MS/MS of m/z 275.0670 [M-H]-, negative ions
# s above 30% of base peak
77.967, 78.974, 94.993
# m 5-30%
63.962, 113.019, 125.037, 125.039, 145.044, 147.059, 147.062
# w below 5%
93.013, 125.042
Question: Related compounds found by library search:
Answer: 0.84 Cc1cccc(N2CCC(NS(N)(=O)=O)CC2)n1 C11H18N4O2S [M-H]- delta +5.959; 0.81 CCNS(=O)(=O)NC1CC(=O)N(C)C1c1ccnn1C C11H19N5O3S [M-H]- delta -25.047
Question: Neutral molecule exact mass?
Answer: 276.0744
Question: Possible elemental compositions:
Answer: C11H14F2N2O2S (-0.5 ppm), C16H17ClS (+1.2 ppm), C14H16N2S2 (-4.4 ppm), C7H18Cl2N4O3 (-4.8 ppm), C9H19F2O3PS (-6.5 ppm); 39 CHNOPSFCl formulas within 10 ppm
Question: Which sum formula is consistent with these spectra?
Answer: C11H14F2N2O2S
Question: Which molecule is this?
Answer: 3-(2,5-difluorophenyl)piperidine-1-sulfonamide
Question: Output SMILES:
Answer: C1C(c2cc(F)ccc2F)CCCN1S(N)(=O)=O
Question: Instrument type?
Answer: Bruker timsTOF Pro 2
Question: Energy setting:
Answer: 60 eV
Question: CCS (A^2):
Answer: 158.8
